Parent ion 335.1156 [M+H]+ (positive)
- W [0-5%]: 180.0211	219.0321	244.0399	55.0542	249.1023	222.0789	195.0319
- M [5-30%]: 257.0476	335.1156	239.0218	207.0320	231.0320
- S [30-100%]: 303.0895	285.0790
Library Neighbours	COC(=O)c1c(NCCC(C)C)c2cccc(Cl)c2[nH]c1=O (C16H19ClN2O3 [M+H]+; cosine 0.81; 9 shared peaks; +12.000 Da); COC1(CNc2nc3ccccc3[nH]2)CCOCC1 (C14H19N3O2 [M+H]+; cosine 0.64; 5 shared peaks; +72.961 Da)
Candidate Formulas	C16H19N2O4P (+0.2 ppm), C17H19ClN2O3 (-0.3 ppm), C10H18F4N4O2S (-1.0 ppm), C11H22F3N2O2PS (-2.5 ppm); 36 CHNOPSFCl formulas within 5 ppm
Formula	C17H19ClN2O3
Fragments	303.0895 C16H16ClN2O2+; 285.0790 C16H14ClN2O+; 257.0476 C14H10ClN2O+; 239.0218 C10H8ClN2O3+; 207.0320 C10H8ClN2O+
Class	Quinolones and derivatives
Name	METHYL 8-CHLORO-4-(CYCLOHEXYLAMINO)-2-OXO-1,2-DIHYDROQUINOLINE-3-CARBOXYLATE
Smiles	COC(=O)c1c(NC2CCCCC2)c2cccc(Cl)c2[nH]c1=O
Instrument	Orbitrap ID-X, MSn scans merged into one pseudo-MS2
Collision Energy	NCE 20/30/40/60 merged
